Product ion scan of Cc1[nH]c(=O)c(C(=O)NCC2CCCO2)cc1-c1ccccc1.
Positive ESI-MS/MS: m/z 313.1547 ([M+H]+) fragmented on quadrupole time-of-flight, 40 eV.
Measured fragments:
[115.055(3) 129.070(19) 156.081(6)[C11H10N+] 157.065(4) 184.076(5)[C12H10NO+] 211.087(5)[C13H11N2O+] 212.071(100)[C13H10NO2+] 230.082(2)]
